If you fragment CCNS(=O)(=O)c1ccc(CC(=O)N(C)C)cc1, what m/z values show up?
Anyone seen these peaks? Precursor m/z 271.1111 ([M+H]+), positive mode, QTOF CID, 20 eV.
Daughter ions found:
[162.0919 100]
[164.1059 7]
[190.0977 9]
[226.0540 44]
[228.0509 3]
[228.0689 2]
[271.1118 38]
